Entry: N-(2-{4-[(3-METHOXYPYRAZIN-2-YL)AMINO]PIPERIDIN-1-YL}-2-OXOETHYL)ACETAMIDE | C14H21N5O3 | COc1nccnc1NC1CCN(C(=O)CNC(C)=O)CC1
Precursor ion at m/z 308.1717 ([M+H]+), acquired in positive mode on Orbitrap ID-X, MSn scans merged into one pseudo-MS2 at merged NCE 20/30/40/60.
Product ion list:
[209.1397,1000]
[84.0806,760]
[126.0660,648]
[308.1716,537]
[55.0541,462]
[56.0493,265]
[67.0290,238]
[266.1611,222]
